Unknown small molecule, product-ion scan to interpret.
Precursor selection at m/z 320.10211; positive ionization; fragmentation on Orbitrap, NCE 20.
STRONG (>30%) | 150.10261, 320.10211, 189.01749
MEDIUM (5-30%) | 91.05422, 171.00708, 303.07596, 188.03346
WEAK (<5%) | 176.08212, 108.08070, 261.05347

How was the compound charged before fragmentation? [M+H]+. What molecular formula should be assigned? C13H14ClN7O. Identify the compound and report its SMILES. NC(=NCc1ccccc1)NC(=O)c1nc(Cl)c(N)nc1N. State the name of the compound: Benzamil.
